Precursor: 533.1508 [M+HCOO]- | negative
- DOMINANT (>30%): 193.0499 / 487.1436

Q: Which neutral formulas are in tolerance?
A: C21H28O13 (-0.8 ppm), C16H22F2N10O4S (+2.4 ppm), C19H32F3N2O3PS2 (-3.7 ppm); 197 CHNOPSFCl formulas within 5 ppm
Q: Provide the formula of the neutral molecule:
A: C21H28O13
Q: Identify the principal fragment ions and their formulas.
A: 487.1436 C21H27O13-, 193.0499 C10H9O4-
Q: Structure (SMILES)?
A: COc1cc(C=CC(=O)O)ccc1OC1OC(CO)C(O)C(O)C1OC1OCC(O)(CO)C1O
Q: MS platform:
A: Orbitrap ID-X
Q: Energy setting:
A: 20% (normalized)
